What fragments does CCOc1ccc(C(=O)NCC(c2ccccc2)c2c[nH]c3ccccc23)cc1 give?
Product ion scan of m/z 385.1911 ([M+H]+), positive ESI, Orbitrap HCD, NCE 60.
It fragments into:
Ion m/z | int (%) | label
---: | ---: | ---:
220.112 | 5 | C16H14N+
205.089 | 3 | C15H11N+
149.059 | 32 | C9H9O2+
142.065 | 3 | C10H8N+
121.028 | 100 | C7H5O2+
111.044 | 3 | 
103.054 | 13 | C8H7+
65.038 | 2 | C5H5+
